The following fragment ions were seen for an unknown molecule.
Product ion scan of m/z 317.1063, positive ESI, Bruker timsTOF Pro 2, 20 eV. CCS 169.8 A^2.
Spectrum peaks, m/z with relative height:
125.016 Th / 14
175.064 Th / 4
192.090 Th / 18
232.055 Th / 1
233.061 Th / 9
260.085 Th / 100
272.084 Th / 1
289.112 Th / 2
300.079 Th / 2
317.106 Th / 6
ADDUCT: [M+H]+
FORMULA: C17H17ClN2O2
SMILES: O=C1NCCC1Nc1ccccc1OCc1cccc(Cl)c1
